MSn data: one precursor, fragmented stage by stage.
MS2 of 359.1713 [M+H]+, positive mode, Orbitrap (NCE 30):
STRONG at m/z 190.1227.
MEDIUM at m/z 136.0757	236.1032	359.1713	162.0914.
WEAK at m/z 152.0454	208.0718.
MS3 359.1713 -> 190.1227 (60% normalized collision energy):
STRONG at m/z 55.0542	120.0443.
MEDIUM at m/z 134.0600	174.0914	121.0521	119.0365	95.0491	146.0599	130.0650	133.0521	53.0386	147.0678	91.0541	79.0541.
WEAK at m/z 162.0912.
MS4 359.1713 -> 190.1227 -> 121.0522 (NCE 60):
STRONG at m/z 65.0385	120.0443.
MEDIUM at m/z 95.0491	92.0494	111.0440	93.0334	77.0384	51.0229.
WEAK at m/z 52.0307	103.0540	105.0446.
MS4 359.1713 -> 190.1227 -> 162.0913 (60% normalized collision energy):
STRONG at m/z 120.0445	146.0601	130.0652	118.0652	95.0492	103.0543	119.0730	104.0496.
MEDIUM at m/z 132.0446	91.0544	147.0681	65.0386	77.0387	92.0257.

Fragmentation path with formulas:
C18H23N4O4+ -(C6H7N3O3)-> C12H16NO+ -(C5H9)-> C7H7NO+
C18H23N4O4+ -(C6H7N3O3)-> C12H16NO+ -(C2H4)-> C10H12NO+
Formula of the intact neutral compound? C18H22N4O4
Canonical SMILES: COc1ccccc1N1CCC(NC(=O)c2cn(C)c(=O)[nH]c2=O)CC1
